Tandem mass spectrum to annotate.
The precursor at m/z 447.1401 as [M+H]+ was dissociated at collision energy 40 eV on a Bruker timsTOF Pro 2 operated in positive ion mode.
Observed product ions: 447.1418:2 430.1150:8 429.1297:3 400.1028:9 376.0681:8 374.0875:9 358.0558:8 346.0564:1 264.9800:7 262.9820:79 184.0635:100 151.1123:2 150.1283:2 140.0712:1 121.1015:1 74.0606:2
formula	C21H27BrN4O2
groups	amide, primary amine, benzene ring, piperidine, pyrazole, aryl bromide
smiles	Cc1cc(C(=O)N2CCCC(C3CC(N)CCO3)C2)nn1-c1ccc(Br)cc1
